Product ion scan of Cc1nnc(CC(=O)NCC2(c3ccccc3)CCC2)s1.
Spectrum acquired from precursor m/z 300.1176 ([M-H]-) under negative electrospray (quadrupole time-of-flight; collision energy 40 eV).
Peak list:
data = [(113.0178, 313, "C4H5N2S-"), (119.0292, 198), (176.0380, 287), (177.0477, 999), (203.0259, 349), (203.0621, 252), (227.1179, 839), (228.0579, 220)]
